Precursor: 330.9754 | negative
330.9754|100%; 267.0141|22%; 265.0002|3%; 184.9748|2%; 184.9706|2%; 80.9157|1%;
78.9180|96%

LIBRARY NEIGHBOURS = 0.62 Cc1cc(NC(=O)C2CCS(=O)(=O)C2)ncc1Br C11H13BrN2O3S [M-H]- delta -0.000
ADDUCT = [M-H]-
NEUTRAL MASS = 331.9830
FORMULA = C11H13BrN2O3S
GROUPS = amide; sulfone; pyridine; aryl bromide
SMILES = Cc1cnc(NC(=O)C2CCS(=O)(=O)C2)c(Br)c1
INSTRUMENT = Bruker timsTOF Pro 2
COLLISION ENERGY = 20 eV
CCS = 175.8
